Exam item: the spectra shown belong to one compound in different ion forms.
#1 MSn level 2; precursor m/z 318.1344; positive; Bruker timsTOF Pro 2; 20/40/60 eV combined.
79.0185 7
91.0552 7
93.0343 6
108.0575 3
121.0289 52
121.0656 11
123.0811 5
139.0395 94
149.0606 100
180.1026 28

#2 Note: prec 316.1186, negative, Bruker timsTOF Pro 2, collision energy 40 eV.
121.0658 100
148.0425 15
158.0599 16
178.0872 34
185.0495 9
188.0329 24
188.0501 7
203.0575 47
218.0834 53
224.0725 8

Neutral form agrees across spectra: 317.1271 from 318.1344 as [M+H]+; 317.1259 from 316.1186 as [M-H]-.
{"formula": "C17H19NO5", "fragments": "from the [M+H]+ precursor, 180.1026 C10H14NO2+; 149.0606 C9H9O2+; 139.0395 C7H7O3+; 121.0656 C8H9O+; 121.0289 C7H5O2+", "name": "5-{[1-(4-methoxy-2-methylphenyl)-N-methylformamido]methyl}-2-methylfuran-3-carboxylic acid", "smiles": "COc1ccc(C(=O)N(C)Cc2cc(C(=O)O)c(C)o2)c(C)c1"}
